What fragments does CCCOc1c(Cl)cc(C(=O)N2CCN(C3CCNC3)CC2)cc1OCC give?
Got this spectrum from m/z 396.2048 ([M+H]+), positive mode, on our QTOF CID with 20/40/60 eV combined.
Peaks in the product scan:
abundant [>30%]: 170.985, 199.016 [C9H8ClO3+], 396.206 [C20H31ClN3O3+]
less abundant [5-30%]: 142.990, 241.063 [C12H14ClO3+]
